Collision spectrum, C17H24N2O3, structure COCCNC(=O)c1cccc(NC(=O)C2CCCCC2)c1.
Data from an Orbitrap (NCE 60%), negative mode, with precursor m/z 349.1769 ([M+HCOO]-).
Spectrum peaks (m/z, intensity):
strong (>30%): 44.998 193.097 [C10H13N2O2-] 202.123 [C13H16NO-] 303.170 [C17H23N2O3-]
medium (5-30%): 92.050 [C6H6N-] 126.092 [C7H12NO-] 161.071 [C9H9N2O-] 271.144 [C16H19N2O2-]
